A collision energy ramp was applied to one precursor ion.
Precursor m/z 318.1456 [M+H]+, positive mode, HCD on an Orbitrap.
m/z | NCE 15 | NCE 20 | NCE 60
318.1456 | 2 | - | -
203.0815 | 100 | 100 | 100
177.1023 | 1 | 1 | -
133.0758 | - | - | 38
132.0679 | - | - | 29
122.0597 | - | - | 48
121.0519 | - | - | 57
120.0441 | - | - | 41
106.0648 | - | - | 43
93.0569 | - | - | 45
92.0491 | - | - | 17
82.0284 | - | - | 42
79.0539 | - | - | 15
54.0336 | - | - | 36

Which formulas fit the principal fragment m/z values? 203.0815 C11H11N2O2+; 133.0758 C8H9N2+; 132.0679 C8H8N2+; 122.0597 C7H8NO+; 121.0519 C7H7NO+; 120.0441 C7H6NO+; 106.0648 C7H8N+; 93.0569 C6H7N+. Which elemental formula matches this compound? C16H19N3O4. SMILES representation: Cc1cc(-n2c(C)cc(C(=O)N3CCCC3C(=O)O)c2C)no1.
